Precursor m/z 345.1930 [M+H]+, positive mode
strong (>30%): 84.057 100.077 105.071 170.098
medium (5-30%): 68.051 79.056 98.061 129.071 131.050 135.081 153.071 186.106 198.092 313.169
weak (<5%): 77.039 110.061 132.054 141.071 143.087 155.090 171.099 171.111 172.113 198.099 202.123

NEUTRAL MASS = 344.1848
FORMULA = C18H24N4O3
FRAGMENTS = 313.169 C17H21N4O2+; 198.092 C13H12NO+; 170.098 C12H12N+; 131.050 C9H7O+; 105.071 C8H9+; 100.077 C5H10NO+; 84.057 C3H6N3+; 68.051 C4H6N+
GROUPS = amide, methoxy, benzene ring, pyrrolidine
SMILES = COCc1cccc(CC(=O)N2CC(OC)CC2c2nncn2C)c1
INSTRUMENT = Bruker timsTOF Pro 2
COLLISION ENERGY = 40 eV
CCS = 251.7
